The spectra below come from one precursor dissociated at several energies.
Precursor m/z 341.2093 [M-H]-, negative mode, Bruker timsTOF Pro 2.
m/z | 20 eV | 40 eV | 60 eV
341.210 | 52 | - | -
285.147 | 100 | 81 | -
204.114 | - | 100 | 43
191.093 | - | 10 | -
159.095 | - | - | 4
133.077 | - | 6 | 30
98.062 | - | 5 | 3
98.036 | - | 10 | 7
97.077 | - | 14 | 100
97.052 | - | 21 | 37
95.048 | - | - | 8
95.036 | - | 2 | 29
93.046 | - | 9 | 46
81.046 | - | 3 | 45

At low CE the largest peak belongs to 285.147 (C14H17N6O-); by high CE, 97.077 (C5H9N2-) is largest.
Neutral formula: C18H26N6O
Which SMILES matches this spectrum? C1C(C(=O)NCc2ncnn2C(C)(C)C)C(C)CN1c1ccccn1
